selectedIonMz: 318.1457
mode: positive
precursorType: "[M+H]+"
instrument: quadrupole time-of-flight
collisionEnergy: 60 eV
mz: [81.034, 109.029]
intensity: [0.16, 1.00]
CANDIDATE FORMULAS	C12H26F2NO2PS (-1.8 ppm), C16H19N3O4 (+2.7 ppm), C14H21F2N3OS (+3.4 ppm), C13H23ClF3NO2 (+4.7 ppm), C11H25F2N3OS2 (-7.2 ppm); 41 CHNOPSFCl formulas within 10 ppm
FORMULA	C16H19N3O4
SMILES	C(=O)(c1coc(C)c1)N1CCOC(C)C1c1nc(C2CC2)no1
